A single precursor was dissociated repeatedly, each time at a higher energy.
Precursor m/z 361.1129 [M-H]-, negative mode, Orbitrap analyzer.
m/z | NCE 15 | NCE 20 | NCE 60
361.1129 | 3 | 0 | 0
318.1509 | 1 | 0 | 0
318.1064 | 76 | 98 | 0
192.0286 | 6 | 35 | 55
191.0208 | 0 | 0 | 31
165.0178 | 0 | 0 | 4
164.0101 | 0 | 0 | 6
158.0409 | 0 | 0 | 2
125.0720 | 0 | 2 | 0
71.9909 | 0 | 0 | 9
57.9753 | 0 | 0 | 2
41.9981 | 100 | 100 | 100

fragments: 192.0286 C10H7FNS-; 191.0208 C10H6FNS-; 41.9981 CNO-
formula: C17H19FN4O2S
class: Organoheterocyclic compounds > Thiophenes > Thiophene carboxylic acids and derivatives
smiles: N(C(N)=O)c1cc(-c2cccc(F)c2)sc1C(=O)NC1CCCNC1
